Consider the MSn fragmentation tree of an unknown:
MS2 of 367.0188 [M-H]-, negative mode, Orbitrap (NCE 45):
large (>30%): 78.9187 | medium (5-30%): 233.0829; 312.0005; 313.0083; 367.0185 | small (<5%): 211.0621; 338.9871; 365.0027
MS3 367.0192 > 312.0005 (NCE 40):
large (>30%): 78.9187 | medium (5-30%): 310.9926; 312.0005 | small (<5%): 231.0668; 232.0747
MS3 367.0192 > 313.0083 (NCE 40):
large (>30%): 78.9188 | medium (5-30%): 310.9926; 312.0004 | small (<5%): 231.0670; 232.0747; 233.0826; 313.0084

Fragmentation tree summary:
C17H12BrN4O- -(C3H2O)-> C14H10BrN4-
Which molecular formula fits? C17H13BrN4O. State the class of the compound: Benzodiazines. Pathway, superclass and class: Alkaloids > Anthranilic acid alkaloids > Acridone alkaloids. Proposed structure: C=CC(=O)Nc1ccc2ncnc(Nc3cccc(Br)c3)c2c1.
